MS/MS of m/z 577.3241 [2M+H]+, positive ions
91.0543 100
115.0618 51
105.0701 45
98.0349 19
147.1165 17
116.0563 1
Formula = C15H20N4O2
Fragments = 147.1165 C11H15+; 115.0618 C3H7N4O+; 105.0701 C8H9+; 98.0349 C3H4N3O+; 91.0543 C7H7+
Diagnostic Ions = 91.0543 = benzyl/tropylium
Smiles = C(NC(=O)C(CC(C)C)c1ccccc1)c1n[nH]c(=O)[nH]1
Instrument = Bruker timsTOF Pro 2
Collision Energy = 60 eV
Ccs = 248.3
